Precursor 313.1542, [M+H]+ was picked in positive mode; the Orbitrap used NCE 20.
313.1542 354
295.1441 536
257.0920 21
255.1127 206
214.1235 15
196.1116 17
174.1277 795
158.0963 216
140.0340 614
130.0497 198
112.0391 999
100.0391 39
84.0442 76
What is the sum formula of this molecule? C18H20N2O3. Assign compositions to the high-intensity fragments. 174.1277 C12H16N+, 140.0340 C6H6NO3+, 112.0391 C5H6NO2+. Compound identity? 1-[2-oxo-2-(2,2,4-trimethyl-1(2H)-quinolinyl)ethyl]-2,5-pyrrolidinedione. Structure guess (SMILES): CC1=CC(C)(C)N(C(=O)CN2C(=O)CCC2=O)c2ccccc21.
